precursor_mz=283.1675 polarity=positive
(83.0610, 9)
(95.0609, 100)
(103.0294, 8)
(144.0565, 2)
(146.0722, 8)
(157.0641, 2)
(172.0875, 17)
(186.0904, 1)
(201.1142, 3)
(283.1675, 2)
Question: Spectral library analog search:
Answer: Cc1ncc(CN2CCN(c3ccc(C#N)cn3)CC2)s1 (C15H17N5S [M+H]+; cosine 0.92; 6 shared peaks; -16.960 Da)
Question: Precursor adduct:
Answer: [M+H]+
Question: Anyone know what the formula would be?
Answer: C15H18N6
Question: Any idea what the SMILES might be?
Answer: c1cc(C#N)cnc1N1CCN(Cc2cncn2C)CC1
Question: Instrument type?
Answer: Bruker timsTOF Pro 2
Question: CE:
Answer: 20/40/60 eV combined
Question: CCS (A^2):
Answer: 178.3
